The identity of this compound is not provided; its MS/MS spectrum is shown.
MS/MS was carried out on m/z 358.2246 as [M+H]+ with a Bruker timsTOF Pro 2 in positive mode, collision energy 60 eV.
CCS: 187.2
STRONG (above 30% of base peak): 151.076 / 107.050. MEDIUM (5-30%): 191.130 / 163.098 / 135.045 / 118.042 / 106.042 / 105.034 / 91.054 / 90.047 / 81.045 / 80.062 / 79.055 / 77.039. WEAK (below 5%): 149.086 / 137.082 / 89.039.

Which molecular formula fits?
C19H27N5O2
Identified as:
6-[2-({[(3,4-dimethoxyphenyl)methyl]amino}methyl)pyrrolidin-1-yl]-N-methylpyrimidin-4-amine
2D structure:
CNc1cc(N2CCCC2CNCc2ccc(OC)c(OC)c2)ncn1
